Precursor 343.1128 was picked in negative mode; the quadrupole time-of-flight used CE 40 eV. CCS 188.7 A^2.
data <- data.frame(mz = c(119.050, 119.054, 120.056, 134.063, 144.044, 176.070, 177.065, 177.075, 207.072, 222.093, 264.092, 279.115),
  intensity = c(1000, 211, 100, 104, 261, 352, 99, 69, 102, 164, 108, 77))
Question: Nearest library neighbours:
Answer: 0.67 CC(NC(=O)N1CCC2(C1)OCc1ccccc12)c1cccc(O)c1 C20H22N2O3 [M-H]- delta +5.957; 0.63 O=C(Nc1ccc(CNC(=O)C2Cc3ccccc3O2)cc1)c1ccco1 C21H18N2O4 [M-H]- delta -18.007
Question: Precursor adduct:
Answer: [M-H]-
Question: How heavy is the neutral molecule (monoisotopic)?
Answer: 344.1195
Question: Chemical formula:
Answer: C18H20N2O3S
Question: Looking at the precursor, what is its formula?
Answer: C18H19N2O3S-
Question: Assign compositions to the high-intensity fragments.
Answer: 264.092 C16H12N2O2-; 222.093 C15H12NO-; 176.070 C10H10NO2-; 144.044 C9H6NO-; 119.050 C8H7O-
Question: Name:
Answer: N1-(2-methanesulfinyl-1-phenylethyl)-N3-methylbenzene-1,3-dicarboxamide
Question: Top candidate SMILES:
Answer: CNC(=O)c1cccc(C(=O)NC(CS(C)=O)c2ccccc2)c1
